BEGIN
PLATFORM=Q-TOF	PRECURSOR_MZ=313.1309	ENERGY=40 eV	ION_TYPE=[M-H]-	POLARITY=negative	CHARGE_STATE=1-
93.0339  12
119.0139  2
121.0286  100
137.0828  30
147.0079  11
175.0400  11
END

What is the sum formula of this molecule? C16H18N4O3
Translate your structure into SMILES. O=C(Cc1ccc2c(c1)OCCO2)Nc1nnc2n1CCCC2
What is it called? 2-(2,3-dihydro-1,4-benzodioxin-6-yl)-N-{5H,6H,7H,8H-[1,2,4]triazolo[4,3-a]pyridin-3-yl}acetamide
